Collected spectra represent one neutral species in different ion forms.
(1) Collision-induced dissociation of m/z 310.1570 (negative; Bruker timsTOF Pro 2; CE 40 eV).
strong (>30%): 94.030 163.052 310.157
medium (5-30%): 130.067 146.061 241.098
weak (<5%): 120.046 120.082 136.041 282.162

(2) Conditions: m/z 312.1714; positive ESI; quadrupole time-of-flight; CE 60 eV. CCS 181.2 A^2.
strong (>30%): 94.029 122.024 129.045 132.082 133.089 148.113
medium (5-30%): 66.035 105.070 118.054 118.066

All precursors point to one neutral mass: 311.1643 from 310.1570 as [M-H]-, 311.1641 from 312.1714 as [M+H]+.
1. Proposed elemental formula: C18H21N3O2
2. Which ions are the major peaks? from the [M+H]+ precursor, 148.113 C10H14N+, 133.089 C9H11N+, 132.082 C9H10N+, 122.024 C6H4NO2+, 94.029 C5H4NO+
3. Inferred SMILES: N1(C(=O)c2cc[nH]c(=O)c2)CCN(c2cccc(C)c2C)CC1
